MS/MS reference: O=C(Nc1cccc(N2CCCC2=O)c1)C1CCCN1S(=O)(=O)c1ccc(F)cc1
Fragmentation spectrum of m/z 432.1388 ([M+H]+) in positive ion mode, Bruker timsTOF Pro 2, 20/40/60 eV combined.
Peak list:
mzs: [75.023, 95.029, 123.036, 158.992, 160.989, 177.103, 228.050, 230.046, 432.140]
intensities: [3, 57, 4, 56, 3, 10, 100, 6, 12]
annotation: ["C6H3+", "C6H4F+", null, "C6H4FO2S+", null, null, "C10H11FNO2S+", null, "C21H23FN3O4S+"]
Collision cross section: 202.1
